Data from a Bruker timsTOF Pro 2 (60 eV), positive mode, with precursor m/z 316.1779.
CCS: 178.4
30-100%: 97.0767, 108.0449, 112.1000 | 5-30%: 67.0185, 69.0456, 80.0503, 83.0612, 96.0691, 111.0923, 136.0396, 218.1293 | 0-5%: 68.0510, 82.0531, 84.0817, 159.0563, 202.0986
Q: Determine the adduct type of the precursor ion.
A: [M+H]+
Q: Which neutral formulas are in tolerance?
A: C14H26N3O3P (-1.8 ppm), C16H21N5O2 (+3.5 ppm), C11H22ClN9 (+6.2 ppm), C15H25NO6 (+7.7 ppm); 23 CHNOPSFCl formulas within 10 ppm
Q: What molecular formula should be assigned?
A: C16H21N5O2
Q: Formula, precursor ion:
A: C16H22N5O2+
Q: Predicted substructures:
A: amide, tertiary amine, pyridine, piperazine, imidazole
Q: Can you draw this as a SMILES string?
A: CCN1CCN(C(=O)c2cc(C)nc(O)c2)CC1c1ncc[nH]1
Q: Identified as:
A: 4-[4-ethyl-3-(1H-imidazol-2-yl)piperazine-1-carbonyl]-6-methylpyridin-2-ol
